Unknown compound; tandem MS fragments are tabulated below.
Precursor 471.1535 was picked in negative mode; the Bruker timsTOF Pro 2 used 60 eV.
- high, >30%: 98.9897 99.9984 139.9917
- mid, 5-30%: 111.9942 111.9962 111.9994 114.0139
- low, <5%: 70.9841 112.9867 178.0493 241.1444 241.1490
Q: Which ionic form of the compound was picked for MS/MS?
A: [M+HCOO]-
Q: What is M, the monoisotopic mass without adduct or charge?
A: 426.1548
Q: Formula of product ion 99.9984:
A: C2H2N3S-
Q: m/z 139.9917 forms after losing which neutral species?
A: C19H25NO2S
Q: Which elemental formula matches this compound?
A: C22H26N4OS2
Q: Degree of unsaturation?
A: 12
Q: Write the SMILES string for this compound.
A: CC(NC(=O)CSc1nncn1CCc1cccs1)c1ccc2c(c1)CCCC2
